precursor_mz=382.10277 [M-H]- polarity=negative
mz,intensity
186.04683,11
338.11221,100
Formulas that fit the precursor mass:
C20H18FN3O2S (-0.9 ppm), C12H26Cl2F2N3O2P (-1.9 ppm), C17H16F3N3O4 (+2.0 ppm), C14H20ClF6NO2 (+3.6 ppm), C11H18F5N3O6 (-4.0 ppm); 65 CHNOPSFCl formulas within 5 ppm
Molecular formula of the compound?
C17H16F3N3O4
Give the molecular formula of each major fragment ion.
338.11221 C16H15F3N3O2-
What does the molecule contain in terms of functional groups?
carboxylic acid; amide; benzene ring; pyrazole; trifluoromethyl
Proposed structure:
O=C(O)c1cnn(-c2cccc(NC(=O)C3CCCOC3)c2)c1C(F)(F)F
MS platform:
Orbitrap ID-X
CE:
NCE 20%
